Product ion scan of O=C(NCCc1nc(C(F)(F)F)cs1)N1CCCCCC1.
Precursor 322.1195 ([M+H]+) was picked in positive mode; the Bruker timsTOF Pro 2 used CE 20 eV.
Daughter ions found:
126.092 / 100 <C7H12NO+>
322.120 / 59 <C13H19F3N3OS+>
223.015 / 18 <C7H6F3N2OS+>
100.113 / 14 <C6H14N+>
83.086 / 3 <C6H11+>
98.097 / 3 <C6H12N+>
CCS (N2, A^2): 167.4
